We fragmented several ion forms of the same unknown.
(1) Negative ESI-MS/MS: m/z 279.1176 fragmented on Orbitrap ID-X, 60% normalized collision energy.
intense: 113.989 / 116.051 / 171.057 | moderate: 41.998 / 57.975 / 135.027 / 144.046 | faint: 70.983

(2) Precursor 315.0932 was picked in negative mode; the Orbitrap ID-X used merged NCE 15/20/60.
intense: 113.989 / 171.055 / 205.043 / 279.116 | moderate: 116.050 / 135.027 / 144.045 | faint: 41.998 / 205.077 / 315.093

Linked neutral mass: 280.1249 from 279.1176 as [M-H]-; 280.1238 from 315.0932 as [M+Cl]-
{"formula": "C14H20N2O2S", "fragments": "from the [M+Cl]- precursor, 279.116 C14H19N2O2S-, 144.045 C9H6NO-, 116.050 C8H6N-, 113.989 C3H2N2OS-, 41.998 CNO-", "smiles": "CC(C)(C)OC(=O)NC(Cc1ccccc1)C(N)=S"}
